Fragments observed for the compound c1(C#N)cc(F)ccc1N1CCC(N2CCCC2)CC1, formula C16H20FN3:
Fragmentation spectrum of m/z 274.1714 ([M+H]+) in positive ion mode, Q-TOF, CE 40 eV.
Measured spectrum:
122.0403 5 C7H5FN+
124.0562 7 C7H7FN+
147.0357 34 C8H4FN2+
148.0562 10 C9H7FN+
149.0515 43 C8H6FN2+
174.0585 4 C10H7FN2+
174.0718 9 C11H9FN+
175.0671 28 C10H8FN2+
185.0638 19 C12H8FN+
186.0719 55 C12H9FN+
201.0831 7 C12H10FN2+
203.0984 100 C12H12FN2+
CCS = 157.4
